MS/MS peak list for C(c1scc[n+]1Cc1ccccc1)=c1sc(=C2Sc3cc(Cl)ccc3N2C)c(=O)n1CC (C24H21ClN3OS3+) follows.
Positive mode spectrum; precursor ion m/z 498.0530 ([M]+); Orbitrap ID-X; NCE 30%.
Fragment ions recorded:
strong (>30%): 226.9623 406.9985 [C17H14ClN3OS3+]
medium (5-30%): 243.0942 254.9567 498.0541 [C24H21ClN3OS3+]
